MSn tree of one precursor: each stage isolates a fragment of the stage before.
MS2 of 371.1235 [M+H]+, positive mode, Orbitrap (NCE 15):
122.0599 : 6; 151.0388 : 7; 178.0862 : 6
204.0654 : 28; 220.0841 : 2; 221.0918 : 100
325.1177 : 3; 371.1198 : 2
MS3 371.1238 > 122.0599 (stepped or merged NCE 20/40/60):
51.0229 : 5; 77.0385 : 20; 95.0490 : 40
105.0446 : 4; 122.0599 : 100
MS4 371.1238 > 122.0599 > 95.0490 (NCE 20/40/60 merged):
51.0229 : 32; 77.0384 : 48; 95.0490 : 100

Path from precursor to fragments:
C19H19N2O6+ -(C12H11NO5)-> C7H8NO+ -(CHN)-> C6H7O+
1. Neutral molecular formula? C19H18N2O6
2. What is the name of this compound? (2R)-(((4,7-dimethoxy-1H-indol-2-yl)carbonyl)amino)(4-hydroxyphenyl)ethanoic acid
3. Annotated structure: C(=O)(NC(C(=O)O)c1ccc(O)cc1)c1cc2c(OC)ccc(OC)c2[nH]1
